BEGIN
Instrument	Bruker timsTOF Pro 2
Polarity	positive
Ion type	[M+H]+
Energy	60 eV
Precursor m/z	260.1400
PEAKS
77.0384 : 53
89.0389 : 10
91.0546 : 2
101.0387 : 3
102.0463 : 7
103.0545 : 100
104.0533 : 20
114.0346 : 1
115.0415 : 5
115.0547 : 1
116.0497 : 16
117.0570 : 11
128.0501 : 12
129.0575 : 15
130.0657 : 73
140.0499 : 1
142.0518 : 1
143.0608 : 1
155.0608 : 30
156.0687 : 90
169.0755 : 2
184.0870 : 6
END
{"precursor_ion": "C14H18N3O2+", "formula": "C14H17N3O2", "rdbe": "8", "groups": "amide; benzene ring; imidazole", "smiles": "CCOCC(=O)NCc1ccccc1-n1ccnc1", "name": "2-ethoxy-N-{[2-(1H-imidazol-1-yl)phenyl]methyl}acetamide"}
